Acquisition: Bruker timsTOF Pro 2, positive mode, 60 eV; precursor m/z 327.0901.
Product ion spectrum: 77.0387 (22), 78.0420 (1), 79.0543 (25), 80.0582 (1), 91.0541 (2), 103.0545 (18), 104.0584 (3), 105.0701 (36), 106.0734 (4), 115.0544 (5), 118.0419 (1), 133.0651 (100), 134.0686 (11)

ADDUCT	[M+H]+
FORMULA	C18H15ClN2O2
SMILES	O=c1[nH]c(CCc2ccc3c(c2)CCO3)nc2ccc(Cl)cc12
NAME	6-chloro-2-[2-(2,3-dihydro-1-benzofuran-5-yl)ethyl]-3,4-dihydroquinazolin-4-one
